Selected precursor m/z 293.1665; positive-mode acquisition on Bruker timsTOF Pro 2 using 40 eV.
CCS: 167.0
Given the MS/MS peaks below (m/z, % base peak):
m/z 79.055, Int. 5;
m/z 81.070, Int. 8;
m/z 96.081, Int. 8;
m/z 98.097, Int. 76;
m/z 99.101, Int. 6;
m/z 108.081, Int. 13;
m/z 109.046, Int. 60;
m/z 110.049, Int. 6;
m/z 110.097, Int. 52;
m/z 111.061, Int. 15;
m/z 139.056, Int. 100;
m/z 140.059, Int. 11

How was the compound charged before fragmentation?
[M+H]+
Precursor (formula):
C16H22FN2O2+
Main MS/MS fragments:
139.056 C8H8FO+, 111.061 C7H8F+, 110.097 C7H12N+, 109.046 C7H6F+, 98.097 C6H12N+, 96.081 C6H10N+, 81.070 C6H9+, 79.055 C6H7+
Assign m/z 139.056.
C8H8FO+
Key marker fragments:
109.046 = fluorobenzyl
Formula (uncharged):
C16H21FN2O2
Structure, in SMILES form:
COc1ccc(F)cc1CC(=O)NC1(C2CCNC2)CC1
Proper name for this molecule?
2-(5-fluoro-2-methoxyphenyl)-N-[1-(pyrrolidin-3-yl)cyclopropyl]acetamide
